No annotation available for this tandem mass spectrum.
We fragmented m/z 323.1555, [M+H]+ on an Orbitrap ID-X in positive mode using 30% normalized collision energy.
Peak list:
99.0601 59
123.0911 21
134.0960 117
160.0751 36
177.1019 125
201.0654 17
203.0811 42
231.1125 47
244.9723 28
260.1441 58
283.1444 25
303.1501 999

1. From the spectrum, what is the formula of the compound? C17H20F2N2O2
2. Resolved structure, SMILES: NC(=O)c1cccc2c1CCCN2C(=O)C1CCC(F)(F)CC1
